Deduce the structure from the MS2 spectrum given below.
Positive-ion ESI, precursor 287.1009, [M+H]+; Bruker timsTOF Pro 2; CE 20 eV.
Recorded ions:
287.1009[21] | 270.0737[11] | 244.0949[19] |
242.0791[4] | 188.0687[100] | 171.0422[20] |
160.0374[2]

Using [M+H]+, the arithmetic 287.1009 - 1.0073 gives 286.0936 Da for M.
Elemental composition C13H13F3N2O2 (+2.5 ppm, RDBE 7), picked from 37 formulas within 10 ppm.
Product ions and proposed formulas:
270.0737 C13H11F3NO2+, loss of ammonia (H3N)
244.0949 C12H13F3NO+, loss of isocyanic acid (CHNO)
242.0791 C12H11F3NO+, loss of formamide (or NH3 + CO) (CH3NO)
188.0687 C9H9F3N+, loss of C4H5NO2
171.0422 C9H6F3+, loss of C4H8N2O2
Substructure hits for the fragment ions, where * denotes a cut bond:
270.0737 *C(=O)C1CC(=O)N(CC)C1c1cc(F)c(F)c(F)c1
244.0949 *C1CC(=O)N(CC)C1c1cc(F)c(F)c(F)c1
242.0791 *C1CC(=O)N(CC)C1c1cc(F)c(F)c(F)c1
188.0687 *C(c1cc(F)c(F)c(F)c1)N(*)CC
The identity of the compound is CCN1C(=O)CC(C(N)=O)C1c1cc(F)c(F)c(F)c1, formula C13H13F3N2O2.
Stereochemistry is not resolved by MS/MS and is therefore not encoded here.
